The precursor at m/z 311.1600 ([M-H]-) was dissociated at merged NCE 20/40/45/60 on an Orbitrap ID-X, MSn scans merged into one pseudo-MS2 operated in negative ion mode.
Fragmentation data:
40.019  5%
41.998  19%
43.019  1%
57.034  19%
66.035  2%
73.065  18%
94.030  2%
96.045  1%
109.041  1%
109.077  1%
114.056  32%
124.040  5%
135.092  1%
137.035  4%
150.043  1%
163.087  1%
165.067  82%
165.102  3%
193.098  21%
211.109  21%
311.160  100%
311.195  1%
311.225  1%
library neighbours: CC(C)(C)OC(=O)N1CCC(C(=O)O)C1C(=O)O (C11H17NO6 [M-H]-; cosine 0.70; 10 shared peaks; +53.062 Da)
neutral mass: 312.1685
candidate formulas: C10H25ClN6O3 (-1.2 ppm), C14H27F2O3P (+2.2 ppm), C13H23F3N2O3 (+3.8 ppm), C15H24N2O5 (-4.0 ppm), C11H20N8O3 (+4.6 ppm); 13 CHNOPSFCl formulas within 5 ppm
formula: C15H24N2O5
fragments: 211.109 C10H15N2O3-; 193.098 C10H13N2O2-; 165.067 C8H9N2O2-; 114.056 C5H8NO2-; 73.065 C4H9O-; 57.034 C3H5O-; 41.998 CNO-; 40.019 C2H2N-
diagnostic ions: 41.998 = cyanate
groups: carboxylic acid; amide; carbamate; pyrrolidine
smiles: CC(C)(C)OC(=O)N1CCCC1C(=O)N1CCCC1C(=O)O
name: Boc-Pro-Pro-OH
